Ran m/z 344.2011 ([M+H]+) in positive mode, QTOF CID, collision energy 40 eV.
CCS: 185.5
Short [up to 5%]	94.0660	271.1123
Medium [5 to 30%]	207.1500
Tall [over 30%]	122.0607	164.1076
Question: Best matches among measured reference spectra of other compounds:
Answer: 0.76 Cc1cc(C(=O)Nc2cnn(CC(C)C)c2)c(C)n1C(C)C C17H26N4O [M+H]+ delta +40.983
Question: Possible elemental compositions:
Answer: C16H27ClFN5 (-0.2 ppm), C14H23F2N7O (+1.8 ppm), C16H29N3O3S (+2.5 ppm), C13H31Cl2N5O (+9.5 ppm); 35 CHNOPSFCl formulas within 10 ppm
Question: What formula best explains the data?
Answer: C16H29N3O3S
Question: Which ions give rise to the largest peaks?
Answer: 207.1500 C12H19N2O+, 164.1076 C10H14NO+, 122.0607 C7H8NO+
Question: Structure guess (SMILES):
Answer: CCN(CC)S(=O)(=O)CCNC(=O)c1cc(C)n(C(C)C)c1C
